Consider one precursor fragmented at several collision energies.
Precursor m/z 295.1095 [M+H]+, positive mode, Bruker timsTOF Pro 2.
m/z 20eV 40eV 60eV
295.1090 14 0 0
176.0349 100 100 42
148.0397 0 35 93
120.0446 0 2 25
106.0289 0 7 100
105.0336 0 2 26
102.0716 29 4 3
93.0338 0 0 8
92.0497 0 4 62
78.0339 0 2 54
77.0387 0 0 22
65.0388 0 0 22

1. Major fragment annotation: 148.0397 C8H6NO2+, 120.0446 C7H6NO+, 106.0289 C6H4NO+, 105.0336 C7H5O+, 102.0716 C5H9FN+, 92.0497 C6H6N+, 78.0339 C5H4N+, 77.0387 C6H5+
2. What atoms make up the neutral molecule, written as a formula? C14H15FN2O4
3. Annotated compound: 6-[(2S,4S)-4-fluoro-2-(hydroxymethyl)pyrrolidine-1-carbonyl]-3,4-dihydro-2H-1,4-benzoxazin-3-one
4. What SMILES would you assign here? O=C1COc2ccc(C(=O)N3CC(F)CC3CO)cc2N1
